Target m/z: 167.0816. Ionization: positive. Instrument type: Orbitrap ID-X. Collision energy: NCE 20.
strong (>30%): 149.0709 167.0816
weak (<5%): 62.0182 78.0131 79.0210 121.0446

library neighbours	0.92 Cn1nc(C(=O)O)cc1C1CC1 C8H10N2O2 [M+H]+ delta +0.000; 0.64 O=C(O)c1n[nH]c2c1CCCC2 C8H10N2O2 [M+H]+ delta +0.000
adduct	[M+H]+
formula	C8H10N2O2
rdbe	5
smiles	O=C(O)c1cc2n(n1)CCCC2
name	4,5,6,7-Tetrahydropyrazolo[1,5-a]pyridine-2-carboxylic acid
